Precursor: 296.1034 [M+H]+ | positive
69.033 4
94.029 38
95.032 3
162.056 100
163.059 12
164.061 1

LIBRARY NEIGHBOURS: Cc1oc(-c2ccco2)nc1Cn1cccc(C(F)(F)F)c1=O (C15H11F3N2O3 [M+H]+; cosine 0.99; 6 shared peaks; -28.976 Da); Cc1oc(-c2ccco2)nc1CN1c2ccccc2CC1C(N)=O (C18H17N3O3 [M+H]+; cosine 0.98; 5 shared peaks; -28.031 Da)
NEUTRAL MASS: 295.0957
FORMULA: C16H13N3O3
FRAGMENTS: 162.056 C9H8NO2+; 94.029 C5H4NO+; 69.033 C4H5O+
SMILES: Cc1ccn(Cc2nc(-c3ccco3)oc2C)c(=O)c1C#N
INSTRUMENT: Bruker timsTOF Pro 2
COLLISION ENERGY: 20/40/60 eV combined
CCS: 169.2
